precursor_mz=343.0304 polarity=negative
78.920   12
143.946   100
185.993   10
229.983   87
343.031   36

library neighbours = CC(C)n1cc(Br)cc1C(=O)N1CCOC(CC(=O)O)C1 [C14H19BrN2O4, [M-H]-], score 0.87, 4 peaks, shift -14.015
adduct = [M-H]-
formula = C13H17BrN2O4
fragments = 185.993 C7H9BrN-; 143.946 C4H3BrN-; 78.920 Br-
smiles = CC(C)n1cc(Br)cc1C(=O)N1CCOCC1C(=O)O
instrument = Bruker timsTOF Pro 2
collision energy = 20/40/60 eV combined
ccs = 170.2
